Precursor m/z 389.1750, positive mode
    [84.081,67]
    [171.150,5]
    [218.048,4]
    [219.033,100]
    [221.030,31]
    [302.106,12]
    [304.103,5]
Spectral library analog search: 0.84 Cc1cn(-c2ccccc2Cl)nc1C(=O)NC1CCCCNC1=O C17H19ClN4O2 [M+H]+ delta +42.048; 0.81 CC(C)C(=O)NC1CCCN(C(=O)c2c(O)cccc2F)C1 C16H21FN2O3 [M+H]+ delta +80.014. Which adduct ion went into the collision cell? [M+H]+. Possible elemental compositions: C15H28ClF3N4S (+0.5 ppm), C20H25ClN4O2 (+2.9 ppm), C12H30Cl2N8S (-3.6 ppm), C19H29ClO6 (+6.3 ppm), C16H27F3O7 (-8.2 ppm); 107 CHNOPSFCl formulas within 10 ppm. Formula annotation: C20H25ClN4O2. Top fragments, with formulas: 302.106 C16H17ClN3O+, 219.033 C11H8ClN2O+, 218.048 C11H9ClN3+, 171.150 C9H19N2O+, 84.081 C5H10N+. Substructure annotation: amide; benzene ring; piperidine; imidazole; aryl chloride. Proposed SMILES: C1(CC(=O)NCC)CCCCN1C(=O)c1nc(-c2cccc(Cl)c2)[nH]c1C. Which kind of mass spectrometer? Bruker timsTOF Pro 2. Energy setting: 40 eV. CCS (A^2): 196.0.
